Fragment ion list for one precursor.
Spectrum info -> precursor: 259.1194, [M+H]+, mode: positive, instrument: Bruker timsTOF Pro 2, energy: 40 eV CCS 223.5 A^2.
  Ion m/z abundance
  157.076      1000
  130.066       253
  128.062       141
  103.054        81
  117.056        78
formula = C13H14N4O2
smiles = CNC(=O)NC(=O)Cn1cc(-c2ccccc2)cn1
